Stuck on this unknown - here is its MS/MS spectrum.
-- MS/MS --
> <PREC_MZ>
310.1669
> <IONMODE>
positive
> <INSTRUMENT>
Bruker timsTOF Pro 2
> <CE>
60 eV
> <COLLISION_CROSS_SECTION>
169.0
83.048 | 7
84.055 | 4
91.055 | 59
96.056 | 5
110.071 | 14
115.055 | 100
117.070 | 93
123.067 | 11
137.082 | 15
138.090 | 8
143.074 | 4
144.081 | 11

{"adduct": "[M+H]+", "neutral_mass": "309.1590", "fragments": "144.081 C10H10N+, 137.082 C6H9N4+, 123.067 C5H7N4+, 110.071 C5H8N3+, 91.055 C7H7+", "formula": "C17H19N5O", "rdbe": "11", "smiles": "Cc1ccc(-c2nc(CN3CCn4c(C)nnc4C3)co2)cc1", "name": "4-({3-methyl-5H,6H,7H,8H-[1,2,4]triazolo[4,3-a]pyrazin-7-yl}methyl)-2-(4-methylphenyl)-1,3-oxazole"}
